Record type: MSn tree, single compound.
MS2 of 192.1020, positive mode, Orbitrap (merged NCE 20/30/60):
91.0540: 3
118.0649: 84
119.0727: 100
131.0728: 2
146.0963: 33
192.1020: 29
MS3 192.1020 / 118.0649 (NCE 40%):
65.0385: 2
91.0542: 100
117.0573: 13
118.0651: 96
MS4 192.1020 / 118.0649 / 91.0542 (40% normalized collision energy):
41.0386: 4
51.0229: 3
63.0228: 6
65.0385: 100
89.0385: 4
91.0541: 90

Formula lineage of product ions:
C11H14NO2+, minus C3H6O2 gives C8H8N+, minus CHN gives C7H7+
Which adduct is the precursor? [M+H]+
Which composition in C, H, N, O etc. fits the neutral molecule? C11H13NO2
Structure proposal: CC(C(=O)O)N1CCc2ccccc21
